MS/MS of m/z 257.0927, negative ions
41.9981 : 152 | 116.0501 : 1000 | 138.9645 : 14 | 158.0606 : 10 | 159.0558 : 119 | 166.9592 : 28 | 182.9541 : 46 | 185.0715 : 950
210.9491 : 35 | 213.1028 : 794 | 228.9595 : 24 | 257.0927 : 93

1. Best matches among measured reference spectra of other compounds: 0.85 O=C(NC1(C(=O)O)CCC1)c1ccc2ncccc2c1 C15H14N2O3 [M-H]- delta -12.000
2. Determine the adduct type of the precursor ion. [M-H]-
3. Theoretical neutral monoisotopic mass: 258.1004
4. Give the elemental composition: C14H14N2O3
5. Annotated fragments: 213.1028 C13H13N2O-; 185.0715 C11H9N2O-; 159.0558 C9H7N2O-; 116.0501 C8H6N-; 41.9981 CNO-
6. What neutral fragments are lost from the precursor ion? CO2 (carbon dioxide) to 213.1028
7. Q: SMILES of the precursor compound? c12ccccc1[nH]c(C(=O)NC1(C(=O)O)CCC1)c2
8. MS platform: Orbitrap ID-X
9. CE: NCE 30
